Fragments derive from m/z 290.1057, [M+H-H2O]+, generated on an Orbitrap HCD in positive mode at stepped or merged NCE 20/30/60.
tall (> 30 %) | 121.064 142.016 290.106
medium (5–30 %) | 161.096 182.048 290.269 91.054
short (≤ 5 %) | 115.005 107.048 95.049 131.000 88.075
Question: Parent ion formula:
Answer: C15H17ClN3O+
Question: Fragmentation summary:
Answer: 182.048 C8H9ClN3+, 161.096 C11H13O+, 142.016 C5H5ClN3+, 121.064 C8H9O+, 115.005 C4H4ClN2+, 107.048 C5H5N3+, 91.054 C7H7+
Question: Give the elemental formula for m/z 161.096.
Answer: C11H13O+
Question: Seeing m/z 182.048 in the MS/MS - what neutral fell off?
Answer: C7H8O
Question: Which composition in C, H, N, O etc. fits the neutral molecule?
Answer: C15H18ClN3O2
Question: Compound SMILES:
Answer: COc1ccc(CC(C)(O)CNc2ncc(Cl)cn2)cc1
